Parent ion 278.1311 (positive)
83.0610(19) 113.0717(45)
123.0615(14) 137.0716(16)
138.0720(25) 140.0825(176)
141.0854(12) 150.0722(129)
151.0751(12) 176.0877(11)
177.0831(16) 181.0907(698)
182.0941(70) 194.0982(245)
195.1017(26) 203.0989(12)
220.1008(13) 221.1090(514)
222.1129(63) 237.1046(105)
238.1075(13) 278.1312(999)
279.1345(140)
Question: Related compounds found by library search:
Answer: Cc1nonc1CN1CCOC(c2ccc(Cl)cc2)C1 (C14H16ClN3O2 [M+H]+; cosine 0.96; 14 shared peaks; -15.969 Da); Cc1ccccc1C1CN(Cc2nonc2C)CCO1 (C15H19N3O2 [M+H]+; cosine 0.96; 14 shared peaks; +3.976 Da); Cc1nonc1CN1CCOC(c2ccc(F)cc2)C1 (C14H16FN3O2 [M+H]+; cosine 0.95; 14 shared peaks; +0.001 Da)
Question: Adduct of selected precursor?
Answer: [M+H]+
Question: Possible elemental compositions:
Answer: C14H16FN3O2 (+4.2 ppm), C11H20ClF4N (+6.4 ppm), C9H16F5N3O (+8.9 ppm), C11H17F6N (-9.7 ppm), C7H13F2N9O (+9.8 ppm); 20 CHNOPSFCl formulas within 10 ppm
Question: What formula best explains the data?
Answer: C14H16FN3O2
Question: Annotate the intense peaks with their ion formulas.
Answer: 194.0982 C11H13FNO+, 181.0907 C10H12FNO+, 150.0722 C9H9FN+
Question: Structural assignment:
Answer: Cc1nonc1CN1CCOC(c2cccc(F)c2)C1
Question: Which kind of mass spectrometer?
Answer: Bruker timsTOF Pro 2
Question: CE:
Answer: 20 eV
